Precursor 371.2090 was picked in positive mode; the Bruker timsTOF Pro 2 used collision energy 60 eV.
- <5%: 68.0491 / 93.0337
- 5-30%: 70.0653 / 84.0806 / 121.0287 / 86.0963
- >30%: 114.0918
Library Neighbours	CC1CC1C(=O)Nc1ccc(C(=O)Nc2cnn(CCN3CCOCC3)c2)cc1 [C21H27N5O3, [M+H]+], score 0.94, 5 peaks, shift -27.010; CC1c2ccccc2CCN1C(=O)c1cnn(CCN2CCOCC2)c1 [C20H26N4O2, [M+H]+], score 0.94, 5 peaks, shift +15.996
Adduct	[M+H]+
Formula	C20H26N4O3
Fragments	114.0918 C6H12NO+; 84.0806 C5H10N+; 70.0653 C4H8N+
Smiles	O=C(Nc1cnn(CCN2CCOCC2)c1)c1ccc(OCC2CC2)cc1
Name	4-(cyclopropylmethoxy)-N-{1-[2-(morpholin-4-yl)ethyl]-1H-pyrazol-4-yl}benzamide
